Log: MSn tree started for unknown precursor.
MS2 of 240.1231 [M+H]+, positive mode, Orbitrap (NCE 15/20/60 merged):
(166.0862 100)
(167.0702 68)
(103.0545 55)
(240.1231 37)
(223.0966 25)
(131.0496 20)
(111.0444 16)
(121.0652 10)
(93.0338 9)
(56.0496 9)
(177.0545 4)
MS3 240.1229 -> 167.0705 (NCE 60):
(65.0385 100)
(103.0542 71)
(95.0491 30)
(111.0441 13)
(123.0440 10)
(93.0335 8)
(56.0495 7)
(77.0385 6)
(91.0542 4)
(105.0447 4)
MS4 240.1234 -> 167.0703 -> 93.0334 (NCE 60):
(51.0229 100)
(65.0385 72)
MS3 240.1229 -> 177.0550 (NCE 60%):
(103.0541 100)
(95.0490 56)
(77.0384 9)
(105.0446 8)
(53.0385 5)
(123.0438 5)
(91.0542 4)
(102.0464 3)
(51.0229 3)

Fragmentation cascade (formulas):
C12H18NO4+ -(C3H7NO)-> C9H11O3+ -(C3H6O2)-> C6H5O+
C12H18NO4+ -(C2H9NO)-> C10H9O3+
1. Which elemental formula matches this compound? C12H17NO4
2. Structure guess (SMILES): CCOC(=O)C(C)(N)Cc1ccc(O)c(O)c1
3. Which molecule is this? Methyldopate
